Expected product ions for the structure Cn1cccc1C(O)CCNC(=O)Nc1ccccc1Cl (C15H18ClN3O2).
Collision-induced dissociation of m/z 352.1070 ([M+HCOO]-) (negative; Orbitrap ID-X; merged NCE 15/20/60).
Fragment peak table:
peak_list = {179.0825: 100, 126.0110: 51, 306.1017: 34, 44.0139: 34, 122.0605: 28, 44.9978: 21, 41.9981: 20, 90.0342: 4, 66.0343: 2}
